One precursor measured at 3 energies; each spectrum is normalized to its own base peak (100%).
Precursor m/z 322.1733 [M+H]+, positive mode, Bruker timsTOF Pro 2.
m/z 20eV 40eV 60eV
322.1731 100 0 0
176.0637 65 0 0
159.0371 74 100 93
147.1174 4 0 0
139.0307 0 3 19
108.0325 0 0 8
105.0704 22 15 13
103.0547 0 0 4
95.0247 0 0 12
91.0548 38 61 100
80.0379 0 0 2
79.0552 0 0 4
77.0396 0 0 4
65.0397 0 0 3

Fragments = 176.0637 C6H8F2N3O+, 159.0371 C6H5F2N2O+, 139.0307 C6H4FN2O+, 105.0704 C8H9+, 95.0247 C4H3N2O+
Formula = C17H21F2N3O
Smiles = FC(F)Cn1ccc(C(=O)NCC(c2ccccc2)C(C)C)n1
